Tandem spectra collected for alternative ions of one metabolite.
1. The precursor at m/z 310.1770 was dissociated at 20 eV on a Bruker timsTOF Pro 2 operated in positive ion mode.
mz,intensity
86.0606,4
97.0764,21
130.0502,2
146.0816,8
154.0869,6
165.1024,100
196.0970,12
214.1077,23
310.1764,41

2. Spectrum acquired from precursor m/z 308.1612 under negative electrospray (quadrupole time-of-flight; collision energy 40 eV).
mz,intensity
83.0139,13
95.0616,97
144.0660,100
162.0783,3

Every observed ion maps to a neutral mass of 309.1697 from 310.1770 as [M+H]+; 309.1685 from 308.1612 as [M-H]-.
Formula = C15H23N3O4
Fragments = from the [M+H]+ precursor, 214.1077 C10H16NO4+, 196.0970 C10H14NO3+, 165.1024 C9H13N2O+, 146.0816 C6H12NO3+, 97.0764 C5H9N2+
Smiles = Cc1cc(C)n(C(C)CC(=O)N2CCOCC2CC(=O)O)n1
